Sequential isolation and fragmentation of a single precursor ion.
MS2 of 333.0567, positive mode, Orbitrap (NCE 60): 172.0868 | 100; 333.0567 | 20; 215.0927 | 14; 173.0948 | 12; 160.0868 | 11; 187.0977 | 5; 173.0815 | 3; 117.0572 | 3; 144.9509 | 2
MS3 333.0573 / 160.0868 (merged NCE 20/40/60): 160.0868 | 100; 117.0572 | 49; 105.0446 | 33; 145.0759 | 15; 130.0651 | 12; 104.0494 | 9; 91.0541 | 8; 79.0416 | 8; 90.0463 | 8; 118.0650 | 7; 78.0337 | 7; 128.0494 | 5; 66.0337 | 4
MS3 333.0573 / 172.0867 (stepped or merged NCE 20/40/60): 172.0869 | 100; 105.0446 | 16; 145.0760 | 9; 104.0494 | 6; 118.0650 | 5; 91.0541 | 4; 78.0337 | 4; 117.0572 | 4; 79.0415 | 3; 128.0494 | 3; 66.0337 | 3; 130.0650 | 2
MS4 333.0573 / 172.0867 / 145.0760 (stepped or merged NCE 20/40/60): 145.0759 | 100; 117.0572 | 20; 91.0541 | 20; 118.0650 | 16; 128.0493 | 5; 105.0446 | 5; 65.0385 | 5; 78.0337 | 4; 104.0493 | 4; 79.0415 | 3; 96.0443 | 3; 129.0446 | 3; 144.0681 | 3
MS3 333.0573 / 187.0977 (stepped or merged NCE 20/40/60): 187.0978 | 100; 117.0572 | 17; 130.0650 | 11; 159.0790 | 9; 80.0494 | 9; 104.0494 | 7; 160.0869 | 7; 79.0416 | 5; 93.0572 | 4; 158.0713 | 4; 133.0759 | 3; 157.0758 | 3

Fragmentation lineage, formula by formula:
C15H14ClN4OS+, minus C6H4ClNOS gives C9H10N3+
C15H14ClN4OS+, minus C5H4ClNOS gives C10H10N3+, minus CHN gives C9H9N2+
C15H14ClN4OS+, minus C5H3ClOS gives C10H11N4+
{"adduct": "[M+H]+", "formula": "C15H13ClN4OS", "smiles": "Cn1nc(-c2ccncc2)cc1CNC(=O)c1ccc(Cl)s1"}
